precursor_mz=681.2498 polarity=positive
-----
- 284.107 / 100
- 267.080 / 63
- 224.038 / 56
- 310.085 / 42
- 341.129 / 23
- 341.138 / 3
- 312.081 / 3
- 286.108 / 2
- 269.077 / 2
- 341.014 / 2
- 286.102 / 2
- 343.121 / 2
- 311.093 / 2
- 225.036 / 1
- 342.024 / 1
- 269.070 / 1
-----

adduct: [2M+H]+
formula: C14H20N4O4S
precursor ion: C28H41N8O8S2+
smiles: C=CCNS(=O)(=O)c1cccc(C(=O)NCCNC(=O)NC)c1
instrument: Bruker timsTOF Pro 2
collision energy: 40 eV
ccs: 238.6
